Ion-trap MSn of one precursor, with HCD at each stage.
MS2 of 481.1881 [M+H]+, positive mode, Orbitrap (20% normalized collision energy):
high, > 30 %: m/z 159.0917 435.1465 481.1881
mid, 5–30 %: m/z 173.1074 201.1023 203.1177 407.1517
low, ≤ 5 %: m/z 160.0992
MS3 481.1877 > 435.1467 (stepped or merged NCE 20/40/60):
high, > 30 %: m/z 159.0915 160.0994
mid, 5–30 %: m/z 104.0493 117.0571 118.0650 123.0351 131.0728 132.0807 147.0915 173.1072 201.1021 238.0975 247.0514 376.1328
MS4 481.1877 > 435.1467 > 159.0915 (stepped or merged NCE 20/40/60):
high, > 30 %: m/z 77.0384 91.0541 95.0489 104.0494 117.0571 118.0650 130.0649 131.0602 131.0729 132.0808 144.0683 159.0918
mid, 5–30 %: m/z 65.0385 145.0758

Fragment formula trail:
C25H26FN4O5+ -(C2H6O)-> C23H20FN4O4+ -(C13H9FN2O4)-> C10H11N2+
Question: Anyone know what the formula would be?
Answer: C25H25FN4O5
Question: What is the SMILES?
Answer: CCOC(=O)c1nn(-c2ccc(F)cc2)c(=O)cc1OCC(=O)N1CCN(c2ccccc2)CC1
